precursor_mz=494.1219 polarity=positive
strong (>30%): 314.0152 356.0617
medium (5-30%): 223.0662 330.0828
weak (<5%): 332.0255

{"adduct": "[M+H]+", "formula": "C22H24FN3O5S2", "groups": "amide, sulfone, benzene ring, pyridine, aryl fluoride", "name": "N'-(3-fluorobenzylidene)-1,2-bis(propylsulfonyl)-3-indolizinecarbohydrazide", "smiles": "CCCS(=O)(=O)c1c(S(=O)(=O)CCC)c2ccccn2c1C(=O)NN=Cc1cccc(F)c1", "instrument": "Orbitrap ID-X", "collision_energy": "20% (normalized)"}
